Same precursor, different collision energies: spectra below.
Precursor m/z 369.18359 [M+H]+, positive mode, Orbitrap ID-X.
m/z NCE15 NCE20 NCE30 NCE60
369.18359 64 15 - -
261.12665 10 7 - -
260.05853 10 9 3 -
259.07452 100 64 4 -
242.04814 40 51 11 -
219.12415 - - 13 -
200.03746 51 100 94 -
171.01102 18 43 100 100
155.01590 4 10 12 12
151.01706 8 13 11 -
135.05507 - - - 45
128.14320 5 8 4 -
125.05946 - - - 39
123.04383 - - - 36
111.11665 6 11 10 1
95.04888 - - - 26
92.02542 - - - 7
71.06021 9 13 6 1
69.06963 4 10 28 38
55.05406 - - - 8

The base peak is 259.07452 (C10H15N2O4S+) when the collision energy is low and 171.01102 (C7H7O3S+) when it is high.
1. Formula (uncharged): C18H28N2O4S
2. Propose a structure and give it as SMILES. COc1ccc(S(=O)(=O)NCCC(=O)NC2CCCCCCC2)cc1
